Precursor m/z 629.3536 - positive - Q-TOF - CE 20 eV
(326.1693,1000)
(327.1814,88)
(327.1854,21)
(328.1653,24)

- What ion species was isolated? [2M+Na]+
- Mass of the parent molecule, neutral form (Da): 303.1808
- Elemental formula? C14H21N7O
- Top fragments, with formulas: 326.1693 C14H21N7NaO+
